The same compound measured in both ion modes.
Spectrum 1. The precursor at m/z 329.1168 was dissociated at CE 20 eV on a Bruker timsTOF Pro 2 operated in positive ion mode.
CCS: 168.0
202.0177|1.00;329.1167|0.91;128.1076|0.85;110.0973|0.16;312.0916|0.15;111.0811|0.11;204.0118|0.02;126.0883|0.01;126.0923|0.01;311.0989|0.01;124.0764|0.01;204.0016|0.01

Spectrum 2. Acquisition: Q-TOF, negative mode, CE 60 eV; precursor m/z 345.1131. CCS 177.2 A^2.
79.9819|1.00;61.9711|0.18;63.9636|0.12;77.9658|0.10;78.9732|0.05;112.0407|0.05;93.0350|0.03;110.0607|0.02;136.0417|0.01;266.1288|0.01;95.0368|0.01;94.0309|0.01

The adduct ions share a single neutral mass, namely 346.1201 from 329.1168 as [M+H-H2O]+, 346.1204 from 345.1131 as [M-H]-.
Chemical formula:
C14H22N2O6S
Fragment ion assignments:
from the [M+H-H2O]+ precursor, 312.0916 C14H18NO5S+, 202.0177 C7H8NO4S+, 128.1076 C7H14NO+, 111.0811 C7H11O+, 110.0973 C7H12N+
Best-matching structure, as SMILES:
c1(C)oc(C)c(C(=O)NCCC2(O)CCCOC2)c1S(N)(=O)=O
